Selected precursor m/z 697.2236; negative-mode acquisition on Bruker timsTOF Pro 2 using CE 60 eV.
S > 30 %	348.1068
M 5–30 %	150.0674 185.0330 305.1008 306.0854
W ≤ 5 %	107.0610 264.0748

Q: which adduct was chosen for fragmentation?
[2M-H]-
Exact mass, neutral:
349.1150
What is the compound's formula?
C16H14F3N5O
Write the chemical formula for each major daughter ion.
150.0674 C7H8N3O-
Which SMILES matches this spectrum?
N#Cc1ccc(C(F)(F)F)c(N2CCC(c3cc(O)nc(N)n3)C2)c1
